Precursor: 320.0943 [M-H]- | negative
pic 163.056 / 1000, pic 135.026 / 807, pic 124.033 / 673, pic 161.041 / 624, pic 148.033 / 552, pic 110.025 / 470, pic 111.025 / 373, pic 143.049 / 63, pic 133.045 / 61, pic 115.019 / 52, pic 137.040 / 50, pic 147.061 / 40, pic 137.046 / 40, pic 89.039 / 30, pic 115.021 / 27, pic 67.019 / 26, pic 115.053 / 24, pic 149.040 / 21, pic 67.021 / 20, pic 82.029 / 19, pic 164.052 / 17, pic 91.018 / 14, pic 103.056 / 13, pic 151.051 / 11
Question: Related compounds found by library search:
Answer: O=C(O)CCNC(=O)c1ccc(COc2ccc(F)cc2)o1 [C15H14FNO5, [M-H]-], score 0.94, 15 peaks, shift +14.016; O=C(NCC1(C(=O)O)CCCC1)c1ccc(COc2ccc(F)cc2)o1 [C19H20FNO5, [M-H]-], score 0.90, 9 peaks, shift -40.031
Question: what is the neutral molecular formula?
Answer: C16H16FNO5
Question: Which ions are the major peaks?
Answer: 163.056 C10H8FO-; 161.041 C10H6FO-; 147.061 C10H8F-; 143.049 C10H7O-; 124.033 C7H5FO-; 111.025 C6H4FO-; 110.025 C5H4NO2-
Question: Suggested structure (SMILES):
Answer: CC(CC(=O)O)NC(=O)c1ccc(COc2ccc(F)cc2)o1
Question: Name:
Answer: 3-({5-[(4-fluorophenoxy)methyl]furan-2-yl}formamido)butanoic acid
Question: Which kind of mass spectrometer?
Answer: Bruker timsTOF Pro 2
Question: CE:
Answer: 60 eV
Question: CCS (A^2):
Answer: 170.0
